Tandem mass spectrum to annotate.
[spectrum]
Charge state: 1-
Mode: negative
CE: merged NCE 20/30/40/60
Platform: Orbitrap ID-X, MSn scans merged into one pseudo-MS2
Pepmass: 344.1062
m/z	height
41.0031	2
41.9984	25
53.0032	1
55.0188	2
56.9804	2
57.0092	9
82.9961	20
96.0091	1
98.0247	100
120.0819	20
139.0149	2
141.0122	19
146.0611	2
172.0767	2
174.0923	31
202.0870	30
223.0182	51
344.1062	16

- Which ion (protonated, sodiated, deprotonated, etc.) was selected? [M-H]-
- Formula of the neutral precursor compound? C17H19N3O3S
- Annotated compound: N-(3,4-dimethylphenyl)-4-oxo-4-[2-(thien-2-ylcarbonyl)hydrazino]butanamide
- SMILES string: Cc1ccc(NC(=O)CCC(=O)NNC(=O)c2cccs2)cc1C
